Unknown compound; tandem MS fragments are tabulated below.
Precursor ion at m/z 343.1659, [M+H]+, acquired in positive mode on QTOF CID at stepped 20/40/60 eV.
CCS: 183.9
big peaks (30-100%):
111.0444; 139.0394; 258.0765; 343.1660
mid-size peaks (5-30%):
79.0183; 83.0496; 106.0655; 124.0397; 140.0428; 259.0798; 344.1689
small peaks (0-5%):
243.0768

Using [M+H]+, the arithmetic 343.1659 - 1.0073 gives 342.1586 Da for M.
Mass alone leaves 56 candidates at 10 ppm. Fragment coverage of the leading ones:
C12H22N8O2S -0.1 ppm, 88%
C19H22N2O4 +1.9 ppm, 88%
C14H23ClN6O2 +4.4 ppm, 88%
Coverage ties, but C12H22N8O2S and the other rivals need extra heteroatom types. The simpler C19H22N2O4 is right (+1.9 ppm; RDBE 10).
My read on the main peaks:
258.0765 C14H12NO4+, loss of C5H11N
139.0394 C7H7O3+, loss of C12H16N2O
124.0397 C6H6NO2+, loss of C13H17NO2
111.0444 C6H7O2+, loss of C13H16N2O2
106.0655 C7H8N+, loss of C12H15NO4
83.0496 C5H7O+, loss of C14H16N2O3
79.0183 C5H3O+, loss of C14H20N2O3
The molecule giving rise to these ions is C(=O)(NC1CCCC1)c1ccc(NCc2ccc(C(=O)OC)o2)cc1 (C19H22N2O4).
